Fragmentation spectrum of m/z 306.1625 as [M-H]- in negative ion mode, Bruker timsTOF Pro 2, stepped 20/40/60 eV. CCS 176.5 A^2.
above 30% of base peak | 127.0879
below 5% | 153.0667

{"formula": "C16H22FN3O2", "groups": "amide, urea, benzene ring, aryl fluoride", "smiles": "CC(NC(=O)NCC(=O)NCC1CC1)c1ccc(C)c(F)c1"}
